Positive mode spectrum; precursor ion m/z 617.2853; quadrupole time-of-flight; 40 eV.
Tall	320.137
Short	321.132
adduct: [2M+Na]+
formula: C17H19N3O2
fragments: 320.137 C17H19N3NaO2+
